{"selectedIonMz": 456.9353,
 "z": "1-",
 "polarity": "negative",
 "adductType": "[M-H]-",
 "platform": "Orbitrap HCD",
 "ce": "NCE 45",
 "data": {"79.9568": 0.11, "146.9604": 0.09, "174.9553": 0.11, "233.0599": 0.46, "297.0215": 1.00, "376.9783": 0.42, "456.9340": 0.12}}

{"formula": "C16H10O10S3", "smiles": "c1(S(=O)(=O)O)cc(S(=O)(=O)O)c2ccc3c(S(=O)(=O)O)cc(O)c4ccc1c2c43", "name": "8-Hydroxypyrene-1,3,6-trisulfonic acid"}
